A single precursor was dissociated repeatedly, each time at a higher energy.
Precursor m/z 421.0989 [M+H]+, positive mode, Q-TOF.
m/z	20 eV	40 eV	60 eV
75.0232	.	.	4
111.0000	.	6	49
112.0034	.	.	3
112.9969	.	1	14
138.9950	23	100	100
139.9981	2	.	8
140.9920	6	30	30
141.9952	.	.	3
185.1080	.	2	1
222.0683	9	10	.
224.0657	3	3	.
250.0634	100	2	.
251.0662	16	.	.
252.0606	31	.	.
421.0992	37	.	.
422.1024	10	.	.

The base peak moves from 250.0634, C13H13ClNO2+, at the lowest energy to 138.9950, C7H4ClO+, at the highest.
fragments	250.0634 C13H13ClNO2+, 138.9950 C7H4ClO+, 111.0000 C6H4Cl+
formula	C20H21ClN2O4S
smiles	CS(=O)(=O)c1ccc(NC(=O)C2CCCN(C(=O)c3ccc(Cl)cc3)C2)cc1
